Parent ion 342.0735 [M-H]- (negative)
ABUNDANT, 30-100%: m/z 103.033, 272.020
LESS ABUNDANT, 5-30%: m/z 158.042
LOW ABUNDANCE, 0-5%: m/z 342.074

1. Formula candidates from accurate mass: C14H15F2N3O3S (+1.6 ppm), C11H16F3N3O4S (-1.7 ppm), C17H9N7O2 (-2.9 ppm), C10H14FN9S2 (+3.0 ppm), C8H16F2N7O2PS (+4.6 ppm); 46 CHNOPSFCl formulas within 5 ppm
2. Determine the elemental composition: C14H15F2N3O3S
3. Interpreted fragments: 272.020 C11H8F2NO3S-, 158.042 C7H6F2NO-, 103.033 C3H7N2S-
4. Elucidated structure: CN=C1SC(CC(=O)Nc2ccc(OC(F)F)cc2)C(=O)N1C
5. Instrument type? Orbitrap ID-X
6. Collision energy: NCE 20
